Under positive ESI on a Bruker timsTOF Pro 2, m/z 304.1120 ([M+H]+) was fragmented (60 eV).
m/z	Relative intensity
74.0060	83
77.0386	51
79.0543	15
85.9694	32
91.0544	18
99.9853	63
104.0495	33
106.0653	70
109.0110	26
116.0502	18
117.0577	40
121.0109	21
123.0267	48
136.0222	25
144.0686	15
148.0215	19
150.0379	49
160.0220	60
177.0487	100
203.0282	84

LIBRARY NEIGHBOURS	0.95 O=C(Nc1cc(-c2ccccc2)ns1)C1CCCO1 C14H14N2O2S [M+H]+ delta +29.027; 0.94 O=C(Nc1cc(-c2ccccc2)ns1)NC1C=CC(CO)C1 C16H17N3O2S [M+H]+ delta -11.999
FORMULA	C15H17N3O2S
FRAGMENTS	203.0282 C10H7N2OS+, 177.0487 C9H9N2S+, 160.0220 C9H6NS+, 79.0543 C6H7+, 77.0386 C6H5+
SMILES	O=C(NCC(O)C1CC1)Nc1cc(-c2ccccc2)ns1
